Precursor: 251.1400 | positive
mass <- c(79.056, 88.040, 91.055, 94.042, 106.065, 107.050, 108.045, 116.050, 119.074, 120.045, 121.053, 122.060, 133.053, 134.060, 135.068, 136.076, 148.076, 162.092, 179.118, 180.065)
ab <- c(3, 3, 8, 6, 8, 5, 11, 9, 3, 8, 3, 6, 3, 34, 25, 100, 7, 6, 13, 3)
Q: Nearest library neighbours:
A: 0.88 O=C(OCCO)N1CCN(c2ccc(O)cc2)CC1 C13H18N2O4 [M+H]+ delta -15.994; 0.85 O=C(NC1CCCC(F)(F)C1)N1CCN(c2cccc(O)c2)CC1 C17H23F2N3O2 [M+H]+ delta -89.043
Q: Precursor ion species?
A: [M+H]+
Q: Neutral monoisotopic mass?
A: 250.1317
Q: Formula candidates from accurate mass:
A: C11H23O4P (-2.7 ppm), C12H23ClO3 (-3.4 ppm), C13H18N2O3 (+3.9 ppm), C13H18F4 (-7.0 ppm), C8H19ClN6O (+7.3 ppm); 10 CHNOPSFCl formulas within 10 ppm
Q: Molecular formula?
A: C13H18N2O3
Q: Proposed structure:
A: CCOC(=O)N1CCN(c2ccc(O)cc2)CC1
Q: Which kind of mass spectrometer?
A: Bruker timsTOF Pro 2
Q: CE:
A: 40 eV
